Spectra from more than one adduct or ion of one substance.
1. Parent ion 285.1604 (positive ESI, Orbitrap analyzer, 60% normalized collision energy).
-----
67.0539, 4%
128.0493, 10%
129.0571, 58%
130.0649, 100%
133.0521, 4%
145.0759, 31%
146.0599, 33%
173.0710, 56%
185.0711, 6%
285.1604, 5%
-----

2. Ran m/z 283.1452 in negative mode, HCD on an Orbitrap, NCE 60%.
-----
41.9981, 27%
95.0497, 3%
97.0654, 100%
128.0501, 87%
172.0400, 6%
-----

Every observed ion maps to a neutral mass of 284.1531 from 285.1604 as [M+H]+, 284.1525 from 283.1452 as [M-H]-.
Question: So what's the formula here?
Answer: C17H20N2O2
Question: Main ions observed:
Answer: from the [M-H]- precursor, 128.0501 C9H6N-; 97.0654 C6H9O-; 95.0497 C6H7O-; 41.9981 CNO-
Question: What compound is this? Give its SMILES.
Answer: C1(CO)(CNC(=O)c2ccnc3ccccc23)CCCC1
